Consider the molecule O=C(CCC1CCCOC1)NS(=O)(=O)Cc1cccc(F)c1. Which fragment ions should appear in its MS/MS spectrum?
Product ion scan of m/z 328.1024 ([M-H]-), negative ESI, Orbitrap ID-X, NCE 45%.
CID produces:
41.9981 100 CNO-
77.9650 9 NO2S-
78.9855 4 CH3O2S-
79.9569 6 O3S-
95.0298 5 C6H4F-
139.0196 5
159.0121 3 C6H7O3S-
188.0180 5
